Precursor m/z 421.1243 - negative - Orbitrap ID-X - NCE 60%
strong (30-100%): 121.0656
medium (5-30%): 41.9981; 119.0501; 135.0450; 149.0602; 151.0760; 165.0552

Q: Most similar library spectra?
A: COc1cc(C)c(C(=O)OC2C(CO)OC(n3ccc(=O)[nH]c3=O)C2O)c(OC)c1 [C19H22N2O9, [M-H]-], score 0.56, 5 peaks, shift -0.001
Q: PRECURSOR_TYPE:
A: [M-H]-
Q: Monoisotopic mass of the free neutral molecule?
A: 422.1325
Q: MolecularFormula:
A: C19H22N2O9
Q: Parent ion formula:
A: C19H21N2O9-
Q: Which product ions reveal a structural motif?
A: 41.9981 = cyanate
Q: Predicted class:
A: Pyrimidine nucleosides
Q: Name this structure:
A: kipukasin E
Q: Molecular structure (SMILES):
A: c1c(OC)cc(C)c(C(=O)OC2C(O)C(CO)OC2n2ccc(=O)[nH]c2=O)c1OC
